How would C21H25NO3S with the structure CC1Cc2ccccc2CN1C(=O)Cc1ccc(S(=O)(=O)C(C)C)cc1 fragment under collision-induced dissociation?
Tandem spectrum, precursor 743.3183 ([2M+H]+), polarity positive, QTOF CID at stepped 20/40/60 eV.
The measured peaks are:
```text
119.0857   0.032,
131.0868   0.048,
174.0920   0.101,
330.1131   0.053,
372.1636   1.000
```
